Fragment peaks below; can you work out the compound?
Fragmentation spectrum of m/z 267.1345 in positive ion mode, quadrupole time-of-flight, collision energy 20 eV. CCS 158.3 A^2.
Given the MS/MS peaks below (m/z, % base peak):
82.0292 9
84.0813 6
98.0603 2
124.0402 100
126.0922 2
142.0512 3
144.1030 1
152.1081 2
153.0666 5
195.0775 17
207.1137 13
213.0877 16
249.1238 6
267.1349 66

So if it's [M+H]+, the molecule itself is 267.1345 - 1.0073 = 266.1272 Da.
How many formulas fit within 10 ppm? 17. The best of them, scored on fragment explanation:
C13H18N2O4 +2.1 ppm, 100%
C11H20F2N2OS +2.9 ppm, 34%
C8H19ClN6O2 +5.3 ppm, 34%
C7H19N6O3P +6.0 ppm, 42%
Final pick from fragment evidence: C13H18N2O4, at +2.1 ppm, RDBE 6.
Observed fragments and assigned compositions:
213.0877 C9H13N2O4+, loss of C4H6
207.1137 C11H15N2O2+, loss of acetic acid (C2H4O2)
195.0775 C9H11N2O3+, loss of C4H8O
124.0402 C6H6NO2+, loss of C7H13NO2
82.0292 C4H4NO+, loss of C9H15NO3
Everything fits Cc1noc(C)c1C(=O)N(CCC(=O)O)CC1CC1, a C13H18N2O4 molecule.
